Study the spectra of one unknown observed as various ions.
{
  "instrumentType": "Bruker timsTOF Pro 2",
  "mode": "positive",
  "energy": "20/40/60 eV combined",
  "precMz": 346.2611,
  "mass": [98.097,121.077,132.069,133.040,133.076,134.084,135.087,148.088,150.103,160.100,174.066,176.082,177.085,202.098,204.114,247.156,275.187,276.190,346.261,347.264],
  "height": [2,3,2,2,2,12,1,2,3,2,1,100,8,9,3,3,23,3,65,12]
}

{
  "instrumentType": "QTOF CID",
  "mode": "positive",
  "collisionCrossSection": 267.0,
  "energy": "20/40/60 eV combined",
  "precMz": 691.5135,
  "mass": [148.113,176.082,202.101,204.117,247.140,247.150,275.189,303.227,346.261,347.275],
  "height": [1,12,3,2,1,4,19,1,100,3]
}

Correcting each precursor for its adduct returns 345.2538 from 346.2611 as [M+H]+; 345.2531 from 691.5135 as [2M+H]+.
{"formula": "C19H31N5O", "fragments": "from the [M+H]+ precursor, 275.187 C15H23N4O+, 247.156 C13H19N4O+, 202.098 C11H12N3O+, 176.082 C9H10N3O+, 134.084 C8H10N2+", "smiles": "C1(NC(=O)NCc2ccnc(N3CCN(CC)CC3)c2)CCCC1C"}
